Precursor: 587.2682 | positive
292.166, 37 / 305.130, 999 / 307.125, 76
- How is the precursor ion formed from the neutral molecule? [2M+Na]+
- What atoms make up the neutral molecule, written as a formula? C14H22N2O2S
- Instrument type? Bruker timsTOF Pro 2
- Energy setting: 20/40/60 eV combined
- Collision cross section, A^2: 238.5
